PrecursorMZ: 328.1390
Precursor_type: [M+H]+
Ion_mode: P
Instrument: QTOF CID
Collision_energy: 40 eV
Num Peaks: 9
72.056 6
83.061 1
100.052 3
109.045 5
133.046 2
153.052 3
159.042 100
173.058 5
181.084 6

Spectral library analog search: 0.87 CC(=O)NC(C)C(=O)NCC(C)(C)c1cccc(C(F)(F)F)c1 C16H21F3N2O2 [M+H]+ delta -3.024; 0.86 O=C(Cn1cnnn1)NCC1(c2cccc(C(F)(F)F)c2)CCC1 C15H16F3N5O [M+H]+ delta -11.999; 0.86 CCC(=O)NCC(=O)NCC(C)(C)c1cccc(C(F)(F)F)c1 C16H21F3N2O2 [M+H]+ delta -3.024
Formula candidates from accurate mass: C16H20ClF2N3 (+1.0 ppm), C13H21ClF3N3O (-2.4 ppm), C14H16F3N5O (+3.1 ppm); 40 CHNOPSFCl formulas within 10 ppm
Elemental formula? C14H16F3N5O
Elemental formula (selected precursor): C14H17F3N5O+
Identify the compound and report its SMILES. CC(C)(Cc1ccc(C(F)(F)F)cc1)NC(=O)Cn1cnnn1
